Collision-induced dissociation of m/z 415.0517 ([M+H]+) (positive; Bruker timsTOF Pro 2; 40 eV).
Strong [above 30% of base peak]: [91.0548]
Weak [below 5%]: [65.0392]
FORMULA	C16H13F3N4O2S2
SMILES	O=S(=O)(Nc1cn(Cc2ccccc2)nn1)c1ccc(SC(F)(F)F)cc1
NAME	N-(1-benzyl-1H-1,2,3-triazol-4-yl)-4-[(trifluoromethyl)sulfanyl]benzene-1-sulfonamide
